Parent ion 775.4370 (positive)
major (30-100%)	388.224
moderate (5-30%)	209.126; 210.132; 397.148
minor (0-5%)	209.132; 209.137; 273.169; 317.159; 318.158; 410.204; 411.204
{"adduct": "[2M+H]+", "neutral_mass": "387.2158", "formula": "C21H29N3O4", "fragments": "388.224 C21H30N3O4+", "smiles": "C1CC(C(=O)Nc2ccc(CC(C)C(=O)O)cc2)CN(C(=O)N2CCCC2)C1", "instrument": "Bruker timsTOF Pro 2", "collision_energy": "40 eV", "ccs": "274.5"}
